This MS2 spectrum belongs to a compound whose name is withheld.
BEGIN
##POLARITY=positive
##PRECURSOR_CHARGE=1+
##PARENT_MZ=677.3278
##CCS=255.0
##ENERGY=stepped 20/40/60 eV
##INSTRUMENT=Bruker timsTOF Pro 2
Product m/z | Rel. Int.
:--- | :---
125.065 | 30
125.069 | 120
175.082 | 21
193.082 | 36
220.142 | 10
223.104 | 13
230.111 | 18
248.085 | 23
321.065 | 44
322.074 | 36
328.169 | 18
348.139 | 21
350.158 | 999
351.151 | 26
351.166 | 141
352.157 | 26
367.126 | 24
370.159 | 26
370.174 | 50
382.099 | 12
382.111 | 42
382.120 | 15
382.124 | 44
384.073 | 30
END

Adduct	[2M+Na]+
Formula	C17H21N5O2
Name	N,N-dimethyl-2-[({2-phenyl-2H,4H,5H,6H-cyclopenta[c]pyrazol-3-yl}carbamoyl)amino]acetamide
Smiles	CN(C)C(=O)CNC(=O)Nc1c2c(nn1-c1ccccc1)CCC2
